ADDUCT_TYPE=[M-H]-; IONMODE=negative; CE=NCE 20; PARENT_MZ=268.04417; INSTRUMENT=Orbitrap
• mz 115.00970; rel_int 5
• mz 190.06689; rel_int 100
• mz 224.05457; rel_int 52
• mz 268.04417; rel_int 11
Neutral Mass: 269.0522
Fragments: 224.05457 C11H11FNOS-; 190.06689 C11H9FNO-; 115.00970 C4H5NOS-
Neutral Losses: CO2 (carbon dioxide) to 224.05457
Formula: C12H12FNO3S
Smiles: O=C(O)C1CSC(Cc2ccc(F)cc2)C(=O)N1
Name: 6-(4-fluorobenzyl)-5-oxothiomorpholine-3-carboxylic acid
